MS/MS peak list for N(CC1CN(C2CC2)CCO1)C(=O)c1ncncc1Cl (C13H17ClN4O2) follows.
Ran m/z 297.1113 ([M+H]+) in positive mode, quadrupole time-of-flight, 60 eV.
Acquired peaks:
# MAJOR (>30%)
85.9800 112.9906
# MODERATE (5-30%)
68.0504 70.0664 77.0391 79.0548 80.0500 81.0582 82.0652 94.0659 96.0809 98.0607 115.0061 140.9855
# MINOR (<5%)
84.0814 93.0568 106.0655 114.0920 138.0910
Ion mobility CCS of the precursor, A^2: 171.1
